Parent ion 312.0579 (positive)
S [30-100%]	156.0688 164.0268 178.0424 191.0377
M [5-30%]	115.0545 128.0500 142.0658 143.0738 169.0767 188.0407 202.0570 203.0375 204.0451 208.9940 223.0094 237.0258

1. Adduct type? [M+H]+
2. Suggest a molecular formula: C13H14ClN3O2S
3. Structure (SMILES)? CONC(=O)CSc1nccn1-c1cccc(Cl)c1C
4. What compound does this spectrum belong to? 2-{[1-(3-chloro-2-methylphenyl)-1H-imidazol-2-yl]sulfanyl}-N-methoxyacetamide
5. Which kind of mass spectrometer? Bruker timsTOF Pro 2
6. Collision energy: 40 eV
